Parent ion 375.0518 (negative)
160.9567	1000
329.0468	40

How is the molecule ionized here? [M+HCOO]-. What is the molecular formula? C14H16Cl2N2O3. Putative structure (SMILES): O=C1CCCC(C(=O)NCCOc2cccc(Cl)c2Cl)N1. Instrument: Orbitrap ID-X. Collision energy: NCE 15.
